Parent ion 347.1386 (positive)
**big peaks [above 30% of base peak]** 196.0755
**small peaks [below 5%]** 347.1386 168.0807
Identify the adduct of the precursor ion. [M+H]+
If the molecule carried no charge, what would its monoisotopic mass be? 346.1317
Empirical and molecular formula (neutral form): C21H18N2O3
Annotated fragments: 196.0755 C13H10NO+, 168.0807 C12H10N+
What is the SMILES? CC(=O)Nc1cccc(OC(=O)N(c2ccccc2)c2ccccc2)c1
Instrument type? Orbitrap ID-X
Which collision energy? 20% (normalized)
